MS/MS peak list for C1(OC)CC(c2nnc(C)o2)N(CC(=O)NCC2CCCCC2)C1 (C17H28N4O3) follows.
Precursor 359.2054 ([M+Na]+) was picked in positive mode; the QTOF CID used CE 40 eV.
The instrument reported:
m/z	Abund %
80.049	44
121.076	13
122.060	2
125.071	9
149.072	22
221.165	99
253.192	100
254.188	3
254.201	3
359.208	18
Ion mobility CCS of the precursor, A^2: 194.8
